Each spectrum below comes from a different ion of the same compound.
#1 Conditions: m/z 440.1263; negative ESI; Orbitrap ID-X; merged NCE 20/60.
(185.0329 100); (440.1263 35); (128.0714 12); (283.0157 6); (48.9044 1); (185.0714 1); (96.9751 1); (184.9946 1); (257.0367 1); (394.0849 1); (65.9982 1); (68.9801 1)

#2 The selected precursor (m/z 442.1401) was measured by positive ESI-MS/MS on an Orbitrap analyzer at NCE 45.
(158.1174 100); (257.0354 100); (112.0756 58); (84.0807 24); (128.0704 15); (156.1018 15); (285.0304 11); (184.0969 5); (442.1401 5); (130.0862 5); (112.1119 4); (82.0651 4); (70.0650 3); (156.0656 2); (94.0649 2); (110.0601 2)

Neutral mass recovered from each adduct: 441.1336 from 440.1263 as [M-H]-; 441.1328 from 442.1401 as [M+H]+.
Candidate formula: C20H22F3N3O3S
Label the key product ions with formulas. from the [M+H]+ precursor, 257.0354 C11H8F3N2S+, 158.1174 C8H16NO2+, 128.0704 C6H10NO2+, 112.0756 C6H10NO+, 84.0807 C5H10N+
What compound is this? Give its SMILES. C(=O)(OCC)C1CCN(C(=O)Cc2csc(Nc3cccc(C(F)(F)F)c3)n2)CC1
